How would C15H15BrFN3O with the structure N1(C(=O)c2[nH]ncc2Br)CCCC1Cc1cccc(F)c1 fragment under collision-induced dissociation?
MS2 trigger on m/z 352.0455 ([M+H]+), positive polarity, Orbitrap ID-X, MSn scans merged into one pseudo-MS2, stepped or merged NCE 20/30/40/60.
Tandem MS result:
tall [30-100%]: 66.0099 [C4H2O+],109.0447 [C7H6F+],172.9345 [C4H2BrN2O+],201.9612 [C5H5BrN3O+] | medium [5-30%]: 180.1183 [C11H15FN+],189.9610 [C4H5BrN3O+],352.0456 [C15H16BrFN3O+]
